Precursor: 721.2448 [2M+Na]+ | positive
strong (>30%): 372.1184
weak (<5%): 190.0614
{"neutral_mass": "349.1287", "formula": "C17H15N7O2", "smiles": "O=C(CCn1nc2ccccn2c1=O)Nc1ccc(-n2nccn2)cc1", "instrument": "Bruker timsTOF Pro 2", "collision_energy": "60 eV", "ccs": "245.3"}
